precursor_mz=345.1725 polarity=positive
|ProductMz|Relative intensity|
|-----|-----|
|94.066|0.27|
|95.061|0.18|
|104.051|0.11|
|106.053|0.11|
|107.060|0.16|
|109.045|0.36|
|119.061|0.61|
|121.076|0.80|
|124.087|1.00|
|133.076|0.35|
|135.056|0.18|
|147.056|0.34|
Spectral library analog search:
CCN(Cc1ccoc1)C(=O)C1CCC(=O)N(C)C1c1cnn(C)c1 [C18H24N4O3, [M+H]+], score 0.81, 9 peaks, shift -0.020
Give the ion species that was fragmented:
[M+H]+
Formula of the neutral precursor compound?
C18H21FN4O2
Key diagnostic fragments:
109.045 = fluorobenzyl
Propose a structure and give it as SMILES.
CN1C(=O)CCC(C(=O)NCc2cccc(F)c2)C1c1cnn(C)c1
Record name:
N-[(3-fluorophenyl)methyl]-1-methyl-2-(1-methyl-1H-pyrazol-4-yl)-6-oxopiperidine-3-carboxamide
MS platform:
Bruker timsTOF Pro 2
Which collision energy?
60 eV
CCS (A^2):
184.7
